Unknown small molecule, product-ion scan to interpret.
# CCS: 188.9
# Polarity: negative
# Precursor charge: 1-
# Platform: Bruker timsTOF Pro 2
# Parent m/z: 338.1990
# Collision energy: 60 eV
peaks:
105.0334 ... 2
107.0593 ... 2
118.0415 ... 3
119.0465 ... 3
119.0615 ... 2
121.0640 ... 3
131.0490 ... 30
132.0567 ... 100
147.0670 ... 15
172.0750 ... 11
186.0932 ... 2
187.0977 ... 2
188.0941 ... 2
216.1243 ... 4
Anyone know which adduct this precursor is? [M-H]-. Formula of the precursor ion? C19H24N5O-. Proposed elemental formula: C19H25N5O. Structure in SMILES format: Cc1cn2nc(NC3CCN(C(=O)C4CC45CCCC5)C3)ccc2n1.
